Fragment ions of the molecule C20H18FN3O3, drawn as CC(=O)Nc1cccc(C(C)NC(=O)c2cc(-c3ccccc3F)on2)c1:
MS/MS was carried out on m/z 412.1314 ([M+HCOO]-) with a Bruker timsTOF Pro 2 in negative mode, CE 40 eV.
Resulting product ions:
65.998 10 C3NO-
120.023 2
120.026 2
142.030 16 C9H4NO-
162.036 100 C9H5FNO-
Ion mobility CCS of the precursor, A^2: 199.9
